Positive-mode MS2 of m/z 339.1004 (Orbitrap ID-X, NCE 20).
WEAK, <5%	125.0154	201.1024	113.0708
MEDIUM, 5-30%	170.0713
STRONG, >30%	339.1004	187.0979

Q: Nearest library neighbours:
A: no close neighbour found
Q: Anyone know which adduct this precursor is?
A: [M+H]+
Q: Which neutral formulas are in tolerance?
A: C11H22F3O4PS (+0.8 ppm), C18H15ClN4O (-0.9 ppm), C9H17F3N2O8 (-1.7 ppm), C8H21ClFN4O5P (+2.7 ppm), C21H13F3O (+3.8 ppm); 47 CHNOPSFCl formulas within 5 ppm
Q: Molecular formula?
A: C18H15ClN4O
Q: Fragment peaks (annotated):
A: 187.0979 C10H11N4+, 170.0713 C10H8N3+
Q: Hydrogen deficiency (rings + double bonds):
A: 13
Q: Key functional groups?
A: amide, benzene ring, pyridine, aryl chloride
Q: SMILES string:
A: O=C(Cc1ccc(Cl)cc1)NCc1nccnc1-c1cccnc1
